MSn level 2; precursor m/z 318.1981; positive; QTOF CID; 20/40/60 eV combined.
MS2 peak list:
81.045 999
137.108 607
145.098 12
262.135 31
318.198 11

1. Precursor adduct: [M+H]+
2. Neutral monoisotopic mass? 317.1903
3. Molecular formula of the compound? C18H24FN3O
4. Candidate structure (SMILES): CC(C)(C)n1cc(CN2CCOC(c3cccc(F)c3)C2)cn1
